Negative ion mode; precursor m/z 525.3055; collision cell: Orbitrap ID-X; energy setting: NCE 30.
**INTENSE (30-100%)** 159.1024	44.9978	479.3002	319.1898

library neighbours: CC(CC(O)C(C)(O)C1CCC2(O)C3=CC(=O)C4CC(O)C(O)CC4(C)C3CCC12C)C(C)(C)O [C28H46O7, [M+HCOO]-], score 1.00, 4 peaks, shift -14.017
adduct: [M+HCOO]-
formula: C27H44O7
